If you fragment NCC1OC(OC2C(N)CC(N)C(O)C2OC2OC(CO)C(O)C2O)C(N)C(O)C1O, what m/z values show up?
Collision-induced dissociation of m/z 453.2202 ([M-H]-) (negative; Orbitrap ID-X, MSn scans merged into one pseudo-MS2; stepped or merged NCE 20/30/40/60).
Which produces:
strong (above 30% of base peak) at m/z 59.0136,88.0403,100.0399,161.0927,321.1770,453.2198.
medium (5-30%) at m/z 41.9983,70.0295,98.0244,118.0504,123.0563,141.0662,159.0769.
